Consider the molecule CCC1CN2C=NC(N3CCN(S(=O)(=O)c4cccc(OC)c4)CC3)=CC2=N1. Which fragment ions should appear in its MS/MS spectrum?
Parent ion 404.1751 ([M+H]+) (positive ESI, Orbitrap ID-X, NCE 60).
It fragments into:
[
ion at 404.176, 77 [C19H26N5O3S+]
ion at 232.156, 453 [C12H18N5+]
ion at 205.145, 267 [C11H17N4+]
ion at 204.124, 90 [C10H14N5+]
ion at 191.129, 631 [C10H15N4+]
ion at 178.121, 999 [C9H14N4+]
ion at 177.114, 391 [C9H13N4+]
ion at 163.111, 226
ion at 163.097, 85 [C8H11N4+]
ion at 150.090, 168 [C7H10N4+]
ion at 149.095, 310 [C8H11N3+]
ion at 149.082, 130 [C7H9N4+]
]
